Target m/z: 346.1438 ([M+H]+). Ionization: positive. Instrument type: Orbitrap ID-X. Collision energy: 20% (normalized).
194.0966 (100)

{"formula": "C22H19NO3", "name": "methyl 2-[[(4-methylphenyl)imino](phenyl)methoxy]benzoate", "smiles": "COC(=O)c1ccccc1OC(=Nc1ccc(C)cc1)c1ccccc1"}
